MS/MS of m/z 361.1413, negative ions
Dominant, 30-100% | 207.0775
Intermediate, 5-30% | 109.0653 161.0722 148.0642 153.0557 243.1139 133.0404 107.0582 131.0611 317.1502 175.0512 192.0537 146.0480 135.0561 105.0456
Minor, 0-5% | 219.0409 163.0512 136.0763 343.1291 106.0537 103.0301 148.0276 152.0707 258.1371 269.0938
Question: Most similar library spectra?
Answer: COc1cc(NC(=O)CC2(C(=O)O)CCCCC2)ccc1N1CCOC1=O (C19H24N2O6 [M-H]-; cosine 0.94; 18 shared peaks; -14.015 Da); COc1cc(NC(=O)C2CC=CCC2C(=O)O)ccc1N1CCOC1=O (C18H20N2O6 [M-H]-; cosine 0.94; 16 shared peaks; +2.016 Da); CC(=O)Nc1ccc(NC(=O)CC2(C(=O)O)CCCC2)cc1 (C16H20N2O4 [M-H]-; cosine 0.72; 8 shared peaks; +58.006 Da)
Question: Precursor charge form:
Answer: [M-H]-
Question: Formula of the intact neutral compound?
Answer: C18H22N2O6
Question: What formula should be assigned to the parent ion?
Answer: C18H21N2O6-
Question: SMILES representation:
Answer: O=C1OCCN1c1ccc(NC(=O)CC2(C(=O)O)CCCC2)cc1OC
Question: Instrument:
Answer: Bruker timsTOF Pro 2
Question: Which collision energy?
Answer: 40 eV
Question: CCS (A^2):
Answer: 194.8
